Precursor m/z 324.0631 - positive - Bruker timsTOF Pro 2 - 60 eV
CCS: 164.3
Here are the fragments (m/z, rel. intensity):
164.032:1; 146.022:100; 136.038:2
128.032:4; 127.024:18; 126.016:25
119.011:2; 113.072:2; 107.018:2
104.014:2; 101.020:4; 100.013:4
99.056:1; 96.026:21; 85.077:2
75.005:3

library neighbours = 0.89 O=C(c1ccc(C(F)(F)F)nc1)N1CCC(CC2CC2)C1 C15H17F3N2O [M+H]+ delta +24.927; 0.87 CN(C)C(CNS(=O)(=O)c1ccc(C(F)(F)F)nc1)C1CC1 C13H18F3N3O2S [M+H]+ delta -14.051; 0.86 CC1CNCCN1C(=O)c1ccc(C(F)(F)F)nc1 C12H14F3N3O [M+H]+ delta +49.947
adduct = [M+H]+
formula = C11H12F3N3O3S
groups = lactam; sulfonamide; pyridine; piperazine; trifluoromethyl
smiles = CC1C(=O)NCCN1S(=O)(=O)c1ccc(C(F)(F)F)nc1
